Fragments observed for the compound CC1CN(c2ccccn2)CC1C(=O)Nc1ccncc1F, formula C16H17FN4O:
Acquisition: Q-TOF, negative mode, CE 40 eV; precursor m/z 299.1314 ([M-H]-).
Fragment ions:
111.0357 : 11 "C5H4FN2-" | 119.0255 : 49 "C6H3N2O-" | 133.0423 : 3 "C7H5N2O-" | 158.0503 : 7 "C9H6N2O-" | 173.0720 : 100 "C10H9N2O-"
